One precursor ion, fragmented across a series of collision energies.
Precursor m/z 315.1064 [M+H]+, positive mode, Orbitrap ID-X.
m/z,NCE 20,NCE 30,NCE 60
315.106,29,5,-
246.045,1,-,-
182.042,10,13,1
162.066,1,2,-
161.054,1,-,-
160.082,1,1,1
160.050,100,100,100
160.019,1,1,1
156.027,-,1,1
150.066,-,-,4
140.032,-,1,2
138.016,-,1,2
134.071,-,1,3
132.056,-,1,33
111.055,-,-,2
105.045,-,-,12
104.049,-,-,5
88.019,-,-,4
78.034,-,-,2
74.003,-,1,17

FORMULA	C13H13F3N4O2
SMILES	Nc1ccn2ncc(C(=O)N3CCOC(C(F)(F)F)C3)c2c1
